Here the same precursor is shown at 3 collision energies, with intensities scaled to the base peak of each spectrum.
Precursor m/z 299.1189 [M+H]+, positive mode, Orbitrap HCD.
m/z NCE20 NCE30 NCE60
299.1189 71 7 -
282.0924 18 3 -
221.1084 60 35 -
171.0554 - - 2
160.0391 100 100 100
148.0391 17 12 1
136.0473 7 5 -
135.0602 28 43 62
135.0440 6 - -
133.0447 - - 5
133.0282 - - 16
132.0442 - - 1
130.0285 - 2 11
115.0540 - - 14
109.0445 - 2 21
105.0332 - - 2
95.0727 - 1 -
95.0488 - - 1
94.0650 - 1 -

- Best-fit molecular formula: C17H15FN2O2
- Structure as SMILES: Fc1cccc(CC(N)CN2C(=O)c3ccccc3C2=O)c1
